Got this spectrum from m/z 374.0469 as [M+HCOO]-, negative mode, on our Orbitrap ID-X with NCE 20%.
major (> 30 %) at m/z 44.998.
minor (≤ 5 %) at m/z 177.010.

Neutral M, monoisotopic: 329.0489
What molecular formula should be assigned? C14H16ClNO4S
Tentative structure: O=S(=O)(c1ccc(Cl)c2ccccc12)N(CCO)CCO
Identify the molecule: 4-chloro-N,N-bis(2-hydroxyethyl)-1-naphthalenesulfonamide
